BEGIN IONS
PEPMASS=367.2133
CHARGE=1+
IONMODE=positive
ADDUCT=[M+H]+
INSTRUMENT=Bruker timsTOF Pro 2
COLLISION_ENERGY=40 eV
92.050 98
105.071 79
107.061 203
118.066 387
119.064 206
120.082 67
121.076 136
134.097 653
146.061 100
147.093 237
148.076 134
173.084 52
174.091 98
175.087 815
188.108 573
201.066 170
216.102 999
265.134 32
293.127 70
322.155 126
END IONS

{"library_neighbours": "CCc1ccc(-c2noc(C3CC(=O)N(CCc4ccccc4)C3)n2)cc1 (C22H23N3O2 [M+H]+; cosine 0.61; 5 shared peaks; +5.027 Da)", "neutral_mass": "366.2056", "formula": "C21H26N4O2", "fragments": "216.102 C13H14NO2+, 175.087 C10H11N2O+, 134.097 C9H12N+", "smiles": "c1(C2C(C(=O)Nc3cc(C)cc(CN(C)C)c3)CC(=O)N2C)cccnc1", "name": "N-{3-[(dimethylamino)methyl]-5-methylphenyl}-1-methyl-5-oxo-2-(pyridin-3-yl)pyrrolidine-3-carboxamide"}
